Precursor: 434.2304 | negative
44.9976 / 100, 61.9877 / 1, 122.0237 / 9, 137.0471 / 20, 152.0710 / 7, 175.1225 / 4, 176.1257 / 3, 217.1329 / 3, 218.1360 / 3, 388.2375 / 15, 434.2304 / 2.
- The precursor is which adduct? [M+HCOO]-
- Exact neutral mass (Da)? 389.2315
- Formula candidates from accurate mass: C22H27N7 (-1.5 ppm), C21H31N3O4 (+1.9 ppm), C20H36ClNO4 (-2.8 ppm); 22 CHNOPSFCl formulas within 5 ppm
- Molecular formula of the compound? C21H31N3O4
- Peak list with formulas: 175.1225 C11H15N2-; 152.0710 C8H10NO2-; 137.0471 C7H7NO2-
- Write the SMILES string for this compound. COc1cccc(NC(=O)NC2CC3CCC(C2)N3C2CCOCC2)c1OC
- Instrument: Orbitrap ID-X
- Which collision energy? stepped or merged NCE 15/20/60
